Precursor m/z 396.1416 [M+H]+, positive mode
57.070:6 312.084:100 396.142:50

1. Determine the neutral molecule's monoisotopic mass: 395.1337
2. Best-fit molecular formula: C18H25N3O3S2
3. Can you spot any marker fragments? 57.070 = butyl cation
4. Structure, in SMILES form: CCC(C)C(=O)Nc1nc(-c2ccc(S(=O)(=O)N(CC)CC)cc2)cs1
5. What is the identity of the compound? FASN-IN-1
6. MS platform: Orbitrap ID-X
7. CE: NCE 20%
